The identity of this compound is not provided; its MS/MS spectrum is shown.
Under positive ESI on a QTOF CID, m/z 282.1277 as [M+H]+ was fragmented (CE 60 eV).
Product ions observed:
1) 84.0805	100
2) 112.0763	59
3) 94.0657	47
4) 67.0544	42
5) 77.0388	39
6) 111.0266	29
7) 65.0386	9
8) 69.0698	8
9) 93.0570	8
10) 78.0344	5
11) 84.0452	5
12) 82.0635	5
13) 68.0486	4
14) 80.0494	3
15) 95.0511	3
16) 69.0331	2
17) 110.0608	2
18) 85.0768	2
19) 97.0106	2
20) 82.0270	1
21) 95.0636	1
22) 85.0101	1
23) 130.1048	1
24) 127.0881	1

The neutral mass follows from [M+H]+ as 282.1277 - 1.0073 = 281.1204 Da.
Got 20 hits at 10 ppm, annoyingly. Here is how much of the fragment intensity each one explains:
C13H19N3O2S +2.2 ppm, 100%
C8H14F3N7O -2.7 ppm, 91%
C18H16FNO -4.2 ppm, 91%
C15H17F2NO2 -8.2 ppm, 99%
C14H20NO3P +8.3 ppm, 91%
In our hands C13H19N3O2S and C15H17F2NO2 covered the product ions equally; we went with C13H19N3O2S (+2.2 ppm, RDBE 6).
With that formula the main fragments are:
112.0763 C6H10NO+, loss of C7H10N2OS
111.0266 C6H7S+, loss of C7H13N3O2
94.0657 C6H8N+, loss of C7H12N2O2S
84.0805 C5H10N+, loss of C8H10N2O2S; tetrahydropyridinium (piperidine type)
77.0388 C6H5+, loss of C7H15N3O2S
67.0544 C5H7+, loss of C8H13N3O2S
65.0386 C5H5+, loss of C8H15N3O2S
Substructure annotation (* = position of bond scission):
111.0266 *CCc1cccs1
84.0805 *C1CCN(*)CC1
On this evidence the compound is N1-[2-(thiophen-2-yl)ethyl]piperidine-1,4-dicarboxamide (C13H19N3O2S), SMILES NC(=O)C1CCN(C(=O)NCCc2cccs2)CC1.
